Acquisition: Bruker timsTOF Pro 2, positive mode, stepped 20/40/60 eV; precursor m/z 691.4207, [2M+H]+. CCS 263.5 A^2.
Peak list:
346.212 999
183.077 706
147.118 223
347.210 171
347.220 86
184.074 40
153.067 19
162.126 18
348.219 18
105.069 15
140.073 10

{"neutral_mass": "345.2052", "formula": "C19H27N3O3", "smiles": "COCCn1cc(CNCc2ccc(C(C)(C)C)cc2)c(=O)[nH]c1=O"}
